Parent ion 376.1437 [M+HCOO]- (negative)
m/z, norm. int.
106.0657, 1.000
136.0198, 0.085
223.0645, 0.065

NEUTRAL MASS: 331.1451
FORMULA: C18H22ClN3O
SMILES: Cc1ccc(CC(=O)NC(CN(C)C)c2ccc(Cl)cc2)cn1
INSTRUMENT: Bruker timsTOF Pro 2
COLLISION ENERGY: 40 eV
CCS: 192.4
